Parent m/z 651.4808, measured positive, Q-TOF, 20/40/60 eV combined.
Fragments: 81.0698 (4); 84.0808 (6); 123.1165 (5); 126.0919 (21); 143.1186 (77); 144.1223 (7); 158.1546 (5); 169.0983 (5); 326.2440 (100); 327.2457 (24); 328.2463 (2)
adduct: [2M+H]+
neutral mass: 325.2365
formula: C17H31N3O3
fragments: 326.2440 C17H32N3O3+, 143.1186 C7H15N2O+, 126.0919 C7H12NO+, 123.1165 C9H15+, 84.0808 C5H10N+
diagnostic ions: 84.0808 = tetrahydropyridinium (piperidine type)
smiles: N1(C(C)=O)CCC(NC(=O)NCC2(C(C)CCO)CCC2)CC1
